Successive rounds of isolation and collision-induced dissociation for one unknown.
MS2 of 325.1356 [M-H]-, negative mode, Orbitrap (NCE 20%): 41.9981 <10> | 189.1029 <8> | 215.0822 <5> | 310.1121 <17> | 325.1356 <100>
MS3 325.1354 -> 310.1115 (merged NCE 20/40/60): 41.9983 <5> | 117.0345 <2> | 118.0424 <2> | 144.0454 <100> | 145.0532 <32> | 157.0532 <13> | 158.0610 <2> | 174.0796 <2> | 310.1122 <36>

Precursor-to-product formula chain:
C19H18FN2O2- -(CH3)-> C18H15FN2O2-
FORMULA	C19H19FN2O2
SMILES	COc1ccc2[nH]cc(CCNC(=O)Cc3ccc(F)cc3)c2c1
